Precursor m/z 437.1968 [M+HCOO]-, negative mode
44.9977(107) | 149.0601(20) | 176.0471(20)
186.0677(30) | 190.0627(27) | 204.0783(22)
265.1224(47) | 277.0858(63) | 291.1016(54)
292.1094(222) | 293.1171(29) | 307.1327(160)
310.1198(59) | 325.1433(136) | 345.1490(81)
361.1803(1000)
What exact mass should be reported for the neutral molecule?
392.1999
Candidate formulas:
C19H29N4O3P (+2.2 ppm), C18H34ClN2O3P (-2.4 ppm), C20H28F4O3 (+2.9 ppm), C22H29FO5 (-3.3 ppm); 39 CHNOPSFCl formulas within 5 ppm
From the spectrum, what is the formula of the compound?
C22H29FO5
Q: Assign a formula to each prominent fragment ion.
361.1803 C21H26FO4-; 325.1433 C20H21O4-; 310.1198 C19H18O4-; 307.1327 C20H19O3-; 292.1094 C19H16O3-
Classification:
Lipids and lipid-like molecules > Steroids and steroid derivatives > Hydroxysteroids
Canonical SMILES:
CC1CC2C3CCC4=CC(=O)C=CC4(C)C3(F)C(O)CC2(C)C1(O)C(=O)CO
Instrument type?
Orbitrap ID-X
Collision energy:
stepped or merged NCE 20/30/60
